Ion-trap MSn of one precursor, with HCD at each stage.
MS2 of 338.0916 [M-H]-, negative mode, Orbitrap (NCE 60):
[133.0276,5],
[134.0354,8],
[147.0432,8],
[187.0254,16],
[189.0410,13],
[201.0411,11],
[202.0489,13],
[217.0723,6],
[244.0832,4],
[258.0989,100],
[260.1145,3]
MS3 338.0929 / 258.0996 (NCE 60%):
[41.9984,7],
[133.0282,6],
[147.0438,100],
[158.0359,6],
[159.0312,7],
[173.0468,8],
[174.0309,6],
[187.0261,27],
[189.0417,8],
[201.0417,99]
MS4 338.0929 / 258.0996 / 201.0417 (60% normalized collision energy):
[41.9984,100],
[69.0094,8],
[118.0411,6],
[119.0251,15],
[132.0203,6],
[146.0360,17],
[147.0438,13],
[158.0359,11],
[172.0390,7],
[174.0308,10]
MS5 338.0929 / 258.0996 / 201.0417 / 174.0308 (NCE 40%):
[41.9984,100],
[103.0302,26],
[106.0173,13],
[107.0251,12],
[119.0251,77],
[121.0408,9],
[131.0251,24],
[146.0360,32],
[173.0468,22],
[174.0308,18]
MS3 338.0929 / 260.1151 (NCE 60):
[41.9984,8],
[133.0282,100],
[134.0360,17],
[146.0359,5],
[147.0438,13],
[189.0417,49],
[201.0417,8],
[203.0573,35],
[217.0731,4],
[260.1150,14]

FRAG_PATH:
C13H16N5O4S-, minus CH4O2S gives C12H12N5O2-, minus C3H7N gives C9H5N4O2-, minus CHN gives C8H4N3O2-
C13H16N5O4S-, minus CH2O2S gives C12H14N5O2-
So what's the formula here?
C13H17N5O4S
Best-matching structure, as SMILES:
O=S(C)(=O)N1CCN(C(=O)c2cnc3[nH]c(=O)[nH]c3c2)CC1C
